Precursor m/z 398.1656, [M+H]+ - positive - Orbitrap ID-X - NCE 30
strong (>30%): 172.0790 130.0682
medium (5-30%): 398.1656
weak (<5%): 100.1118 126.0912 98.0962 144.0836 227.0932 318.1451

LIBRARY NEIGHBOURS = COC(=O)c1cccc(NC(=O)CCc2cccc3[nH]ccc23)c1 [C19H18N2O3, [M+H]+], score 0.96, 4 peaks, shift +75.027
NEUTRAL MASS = 397.1572
FORMULA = C20H23N5O2S
PRECURSOR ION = C20H24N5O2S+
SMILES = COc1ccc(-c2nnc3ccc(SCC(=O)N4CCC(C)CC4)nn23)cc1
